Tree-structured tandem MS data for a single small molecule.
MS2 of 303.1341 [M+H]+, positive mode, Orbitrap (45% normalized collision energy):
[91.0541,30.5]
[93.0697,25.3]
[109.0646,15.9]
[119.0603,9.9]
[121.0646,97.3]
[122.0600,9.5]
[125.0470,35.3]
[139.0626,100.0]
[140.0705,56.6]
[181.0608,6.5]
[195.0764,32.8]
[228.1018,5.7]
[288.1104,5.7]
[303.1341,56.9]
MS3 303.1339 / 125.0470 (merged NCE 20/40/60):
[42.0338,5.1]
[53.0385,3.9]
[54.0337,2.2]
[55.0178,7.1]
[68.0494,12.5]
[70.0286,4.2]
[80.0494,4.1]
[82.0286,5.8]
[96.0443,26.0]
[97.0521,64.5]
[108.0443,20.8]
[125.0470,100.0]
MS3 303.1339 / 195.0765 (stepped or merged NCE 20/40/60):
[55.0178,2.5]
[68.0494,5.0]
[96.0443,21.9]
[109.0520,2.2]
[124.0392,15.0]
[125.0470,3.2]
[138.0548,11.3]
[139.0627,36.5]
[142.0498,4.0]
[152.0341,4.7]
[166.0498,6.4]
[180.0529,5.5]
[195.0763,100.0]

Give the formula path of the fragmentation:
C16H19N2O4+, minus C10H12NO2 gives C6H7NO2+
C16H19N2O4+, minus C7H8O gives C9H11N2O3+
formula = C16H18N2O4
smiles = COc1ccccc1CNC(=O)c1cc(=O)c(OC)cn1C
